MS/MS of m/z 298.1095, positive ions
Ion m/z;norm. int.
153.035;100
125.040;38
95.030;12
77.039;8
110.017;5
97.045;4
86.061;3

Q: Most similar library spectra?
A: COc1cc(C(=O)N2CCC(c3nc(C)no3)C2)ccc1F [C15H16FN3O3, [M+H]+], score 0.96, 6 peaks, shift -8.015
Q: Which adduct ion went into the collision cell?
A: [M+H]+
Q: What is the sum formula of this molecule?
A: C14H16FNO5
Q: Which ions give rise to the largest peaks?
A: 153.035 C8H6FO2+, 125.040 C7H6FO+, 110.017 C6H3FO+, 97.045 C6H6F+, 95.030 C6H4F+
Q: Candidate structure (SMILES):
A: COc1cc(C(=O)N2CCOCC2CC(=O)O)ccc1F
Q: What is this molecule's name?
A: 2-[4-(4-fluoro-3-methoxybenzoyl)morpholin-3-yl]acetic acid
Q: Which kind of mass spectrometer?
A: Bruker timsTOF Pro 2
Q: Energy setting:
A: 40 eV
Q: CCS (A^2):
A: 163.9
